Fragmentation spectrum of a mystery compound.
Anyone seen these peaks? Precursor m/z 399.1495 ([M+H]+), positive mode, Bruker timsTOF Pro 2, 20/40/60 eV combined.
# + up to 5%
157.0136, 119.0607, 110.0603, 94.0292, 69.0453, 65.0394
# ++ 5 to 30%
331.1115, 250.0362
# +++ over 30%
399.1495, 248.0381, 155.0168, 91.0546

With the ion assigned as [M+H]+, the free molecule has mass 399.1495 - 1.0073 = 398.1422.
formula_candidates=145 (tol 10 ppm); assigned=C20H22N4O3S; error=+2.4 ppm; rdbe=12
Subformula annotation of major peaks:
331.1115 C17H19N2O3S+, loss of C3H4N2
248.0381 C12H10NO3S+, loss of C8H13N3
155.0168 C7H7O2S+, loss of C13H16N4O
91.0546 C7H7+, loss of C13H16N4O3S
Bond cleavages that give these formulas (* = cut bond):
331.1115 *C1CCN(C(=O)c2ccn(S(=O)(=O)c3ccc(C)cc3)c2)CC1
248.0381 *C(=O)c1ccn(S(=O)(=O)c2ccc(C)cc2)c1
155.0168 *S(=O)(=O)c1ccc(C)cc1
91.0546 *c1ccc(C)cc1
Here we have 4-(1H-imidazol-1-yl)-1-[1-(4-methylbenzenesulfonyl)-1H-pyrrole-3-carbonyl]piperidine, C20H22N4O3S, whose SMILES is Cc1ccc(S(=O)(=O)n2ccc(C(=O)N3CCC(n4ccnc4)CC3)c2)cc1.
